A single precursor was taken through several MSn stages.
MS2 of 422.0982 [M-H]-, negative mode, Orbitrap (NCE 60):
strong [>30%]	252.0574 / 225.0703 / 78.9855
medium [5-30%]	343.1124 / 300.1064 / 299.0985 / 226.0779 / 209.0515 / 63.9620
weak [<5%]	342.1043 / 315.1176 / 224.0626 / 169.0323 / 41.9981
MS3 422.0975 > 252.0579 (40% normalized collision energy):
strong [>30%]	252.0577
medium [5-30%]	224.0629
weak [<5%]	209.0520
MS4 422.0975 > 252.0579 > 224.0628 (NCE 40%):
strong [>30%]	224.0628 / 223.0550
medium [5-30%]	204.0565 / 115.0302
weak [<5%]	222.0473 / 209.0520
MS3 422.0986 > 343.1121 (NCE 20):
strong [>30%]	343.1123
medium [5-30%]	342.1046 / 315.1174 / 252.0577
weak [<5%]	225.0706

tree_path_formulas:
C22H17FN3O3S- -(C8H10O2S)-> C14H7FN3O- -(CO)-> C13H7FN3-
C22H17FN3O3S- -(CH3O2S)-> C21H14FN3O-
{"formula": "C22H18FN3O3S", "smiles": "Cc1ccc(S(C)(=O)=O)cc1C(=O)Nc1ccc(-c2nc3c(F)cccc3[nH]2)cc1", "name": "N-[4-(4-fluoro-1H-1,3-benzodiazol-2-yl)phenyl]-5-methanesulfonyl-2-methylbenzamide"}
